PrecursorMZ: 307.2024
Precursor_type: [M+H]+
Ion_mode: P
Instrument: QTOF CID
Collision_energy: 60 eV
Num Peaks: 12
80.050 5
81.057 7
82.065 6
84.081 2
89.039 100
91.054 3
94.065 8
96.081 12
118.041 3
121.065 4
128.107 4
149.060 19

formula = C17H26N2O3
smiles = COCc1ccc(C(=O)N(C)CC2CC(OC)CN2C)cc1
name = N-{[(2S,4S)-4-methoxy-1-methylpyrrolidin-2-yl]methyl}-4-(methoxymethyl)-N-methylbenzamide
